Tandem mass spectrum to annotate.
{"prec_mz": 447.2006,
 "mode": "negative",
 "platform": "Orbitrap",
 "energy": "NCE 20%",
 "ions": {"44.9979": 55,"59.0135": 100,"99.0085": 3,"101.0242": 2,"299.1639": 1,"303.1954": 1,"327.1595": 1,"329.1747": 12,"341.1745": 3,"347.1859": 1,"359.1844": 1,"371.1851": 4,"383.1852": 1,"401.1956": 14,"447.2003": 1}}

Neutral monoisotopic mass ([M+HCOO]-): 447.2006 - 44.9982 = 402.2024 Da
Entry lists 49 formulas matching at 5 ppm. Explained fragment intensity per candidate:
C18H31ClN4O4 -2.5 ppm, 99%
C15H34N2O8S -3.0 ppm, 97%
C13H28F2N6O6 -3.6 ppm, 100%
C11H31ClN10O2S -4.2 ppm, 100%
C23H30O6 -4.6 ppm, 100%
Tied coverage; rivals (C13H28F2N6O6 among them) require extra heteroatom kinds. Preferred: C23H30O6, -4.6 ppm, RDBE 9.
Interpreting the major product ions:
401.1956 C23H29O6-, loss of formic acid from the adduct (CH2O2)
371.1851 C22H27O5-, loss of C2H4O3
329.1747 C20H25O4-, loss of C4H6O4
59.0135 C2H3O2-, loss of C22H28O6; acetate or sugar cross-ring ion
44.9979 CHO2-, loss of C23H30O6
Fragment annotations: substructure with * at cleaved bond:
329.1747 *C(=O)C1(O)CCC2C3CCC4=CC(=O)C=CC4(C)C3C(O)CC21C
59.0135 *OC(C)=O
Assigned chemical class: Lipids and lipid-like molecules > Steroids and steroid derivatives > Pregnane steroids
Which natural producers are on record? Rehmannia glutinosa
Identity: prednisolone acetate, C23H30O6, structure CC(=O)OCC(=O)C1(O)CCC2C3CCC4=CC(=O)C=CC4(C)C3C(O)CC21C.
Without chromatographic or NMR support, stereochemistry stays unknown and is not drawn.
